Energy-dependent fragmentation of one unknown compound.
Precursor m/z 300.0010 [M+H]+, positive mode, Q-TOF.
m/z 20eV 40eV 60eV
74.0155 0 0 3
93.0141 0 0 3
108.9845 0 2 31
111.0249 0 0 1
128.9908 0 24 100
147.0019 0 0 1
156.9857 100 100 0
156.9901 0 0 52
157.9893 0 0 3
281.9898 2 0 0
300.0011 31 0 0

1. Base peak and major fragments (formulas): 128.9908 C6H3ClF+; 108.9845 C6H2Cl+
2. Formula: C11H7ClFN3O2S
3. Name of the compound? 2-(2-chloro-4-fluorobenzamido)-1,3-thiazole-5-carboxamide
4. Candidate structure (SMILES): O=C(Nc1ncc(C(N)=O)s1)c1ccc(F)cc1Cl
